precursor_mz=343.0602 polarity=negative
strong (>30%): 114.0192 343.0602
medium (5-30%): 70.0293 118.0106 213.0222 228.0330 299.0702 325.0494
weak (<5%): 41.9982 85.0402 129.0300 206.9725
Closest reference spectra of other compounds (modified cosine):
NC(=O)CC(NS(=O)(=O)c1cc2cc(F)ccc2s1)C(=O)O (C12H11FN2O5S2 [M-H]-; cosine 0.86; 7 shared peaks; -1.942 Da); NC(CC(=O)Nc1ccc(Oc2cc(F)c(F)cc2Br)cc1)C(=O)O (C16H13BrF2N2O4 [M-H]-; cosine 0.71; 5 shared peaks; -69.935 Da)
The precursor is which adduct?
[M-H]-
Determine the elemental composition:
C13H16N2O7S
Report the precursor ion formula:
C13H15N2O7S-
Annotate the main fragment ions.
325.0494 C13H13N2O6S-, 299.0702 C12H15N2O5S-, 228.0330 C9H10NO4S-, 213.0222 C9H9O4S-, 129.0300 C4H5N2O3-, 114.0192 C4H4NO3-, 70.0293 C3H4NO-
Identify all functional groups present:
carboxylic acid, amide, sulfonamide, benzene ring
Q: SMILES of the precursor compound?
NC(=O)CC(NS(=O)(=O)c1ccc2c(c1)OCCCO2)C(=O)O
Library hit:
(2S)-3-carbamoyl-2-(3,4-dihydro-2H-1,5-benzodioxepine-7-sulfonamido)propanoic acid
MS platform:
Orbitrap ID-X
Which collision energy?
NCE 20
